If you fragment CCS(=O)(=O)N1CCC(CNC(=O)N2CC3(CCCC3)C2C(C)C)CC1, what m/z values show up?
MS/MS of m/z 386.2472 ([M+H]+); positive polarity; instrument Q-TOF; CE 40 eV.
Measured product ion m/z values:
| Mass | Intensity | Annotation |
| :-: | :-: | :-: |
| 190.090 | 100 | C8H16NO2S+ |
| 123.118 | 66 | C9H15+ |
| 81.070 | 63 | C6H9+ |
| 138.129 | 56 | C9H16N+ |
| 95.086 | 43 | C7H11+ |
| 138.092 | 39 | C8H12NO+ |
| 180.139 | 34 | C11H18NO+ |
| 98.097 | 21 | C6H12N+ |
Collision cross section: 193.6
